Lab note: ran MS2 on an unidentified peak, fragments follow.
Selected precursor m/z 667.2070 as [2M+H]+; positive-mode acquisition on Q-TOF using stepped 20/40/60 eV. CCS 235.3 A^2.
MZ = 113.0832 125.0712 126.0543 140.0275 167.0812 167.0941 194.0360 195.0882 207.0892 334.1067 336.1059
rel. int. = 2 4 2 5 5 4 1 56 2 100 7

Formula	C15H16ClN5O2
Smiles	Cc1c(NC(=O)C2CC(=O)N(c3ccc(Cl)cc3)C2)nnn1C
